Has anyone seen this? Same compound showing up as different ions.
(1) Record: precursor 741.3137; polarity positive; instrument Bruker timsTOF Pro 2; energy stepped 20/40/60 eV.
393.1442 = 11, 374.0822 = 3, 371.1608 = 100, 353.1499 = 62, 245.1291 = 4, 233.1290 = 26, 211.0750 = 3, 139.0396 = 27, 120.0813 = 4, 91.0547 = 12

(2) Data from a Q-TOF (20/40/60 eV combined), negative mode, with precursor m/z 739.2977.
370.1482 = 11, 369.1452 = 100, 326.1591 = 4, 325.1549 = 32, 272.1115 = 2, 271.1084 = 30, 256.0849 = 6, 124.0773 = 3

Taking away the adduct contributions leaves 370.1532 from 741.3137 as [2M+H]+, 370.1525 from 739.2977 as [2M-H]-.
1. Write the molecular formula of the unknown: C20H22N2O5
2. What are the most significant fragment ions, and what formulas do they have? from the [2M+H]+ precursor, 371.1608 C20H23N2O5+, 353.1499 C20H21N2O4+, 233.1290 C13H17N2O2+, 139.0396 C7H7O3+, 91.0547 C7H7+
3. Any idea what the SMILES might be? Cc1oc(CN(C)C(=O)C2CC(=O)N(Cc3ccccc3)C2)cc1C(=O)O
